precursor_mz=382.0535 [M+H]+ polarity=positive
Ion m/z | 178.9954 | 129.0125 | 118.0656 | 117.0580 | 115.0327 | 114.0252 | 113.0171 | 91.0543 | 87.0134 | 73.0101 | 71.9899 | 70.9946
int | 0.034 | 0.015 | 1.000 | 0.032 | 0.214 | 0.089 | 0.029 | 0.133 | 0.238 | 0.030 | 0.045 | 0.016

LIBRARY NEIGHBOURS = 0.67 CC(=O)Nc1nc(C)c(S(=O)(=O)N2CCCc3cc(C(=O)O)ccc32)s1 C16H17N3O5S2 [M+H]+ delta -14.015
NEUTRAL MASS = 381.0453
FORMULA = C15H15N3O5S2
PRECURSOR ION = C15H16N3O5S2+
SMILES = CC(=O)Nc1nc(C)c(S(=O)(=O)N2c3ccccc3CC2C(=O)O)s1
NAME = 1-[(2-acetamido-4-methyl-1,3-thiazol-5-yl)sulfonyl]-2,3-dihydro-1H-indole-2-carboxylic acid
INSTRUMENT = Bruker timsTOF Pro 2
COLLISION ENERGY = 60 eV
CCS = 182.8
